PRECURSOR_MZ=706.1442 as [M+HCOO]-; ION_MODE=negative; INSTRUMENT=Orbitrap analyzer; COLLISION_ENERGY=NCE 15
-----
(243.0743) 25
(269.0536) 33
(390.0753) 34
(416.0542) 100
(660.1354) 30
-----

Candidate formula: C32H23ClF3N7O4. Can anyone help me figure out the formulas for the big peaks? 660.1354 C32H22ClF3N7O4-. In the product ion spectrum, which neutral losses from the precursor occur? CH2O2 (formic acid from the adduct) to 660.1354. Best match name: EGFR-IN-8. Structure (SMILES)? O=C(Nc1cccc(-c2nc(-c3ccc(NC(=O)c4cccnc4)cc3Cl)no2)c1)Nc1ccc(NC(=O)C2CC2)c(C(F)(F)F)c1.
